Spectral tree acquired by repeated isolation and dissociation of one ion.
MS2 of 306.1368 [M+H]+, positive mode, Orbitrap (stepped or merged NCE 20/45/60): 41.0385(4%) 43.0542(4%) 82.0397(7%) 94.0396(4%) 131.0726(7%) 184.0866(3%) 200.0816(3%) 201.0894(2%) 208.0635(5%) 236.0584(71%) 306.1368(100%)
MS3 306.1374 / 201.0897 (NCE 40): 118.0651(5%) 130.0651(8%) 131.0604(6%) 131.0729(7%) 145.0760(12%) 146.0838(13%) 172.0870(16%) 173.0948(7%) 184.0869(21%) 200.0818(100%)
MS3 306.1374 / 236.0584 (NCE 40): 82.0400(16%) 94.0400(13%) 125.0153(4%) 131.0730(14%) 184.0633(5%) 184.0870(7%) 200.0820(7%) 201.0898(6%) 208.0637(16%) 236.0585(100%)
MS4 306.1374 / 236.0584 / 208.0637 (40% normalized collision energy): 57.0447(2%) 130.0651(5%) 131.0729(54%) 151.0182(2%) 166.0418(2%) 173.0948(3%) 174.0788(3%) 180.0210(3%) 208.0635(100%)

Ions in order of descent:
C16H21ClN3O+, minus C5H10Cl gives C11H11N3O+
C16H21ClN3O+, minus C5H10 gives C11H11ClN3O+, minus CO gives C10H11ClN3+
Formula: C16H20ClN3O
Smiles: Cc1c(Cl)cccc1-n1ccnc(NCCC(C)C)c1=O
